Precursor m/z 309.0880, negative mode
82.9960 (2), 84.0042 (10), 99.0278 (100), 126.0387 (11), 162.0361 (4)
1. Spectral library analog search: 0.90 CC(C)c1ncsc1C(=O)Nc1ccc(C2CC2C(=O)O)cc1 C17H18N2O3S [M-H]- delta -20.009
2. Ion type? [M-H]-
3. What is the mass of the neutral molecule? 310.0951
4. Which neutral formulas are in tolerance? C15H16F2N2OS (+0.4 ppm), C10H14N8O2S (-2.5 ppm), C11H15N6O3P (+3.1 ppm); 62 CHNOPSFCl formulas within 10 ppm
5. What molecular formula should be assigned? C15H16F2N2OS
6. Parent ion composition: C15H15F2N2OS-
7. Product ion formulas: 162.0361 C9H5FNO-, 126.0387 C6H8NS-
8. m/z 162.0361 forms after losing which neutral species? C6H10FNS
9. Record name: N-[2-fluoro-1-(4-fluorophenyl)ethyl]-4-(propan-2-yl)-1,3-thiazole-5-carboxamide
10. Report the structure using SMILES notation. CC(C)c1ncsc1C(=O)NC(CF)c1ccc(F)cc1
11. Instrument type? Bruker timsTOF Pro 2
12. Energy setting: 40 eV
13. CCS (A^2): 171.5
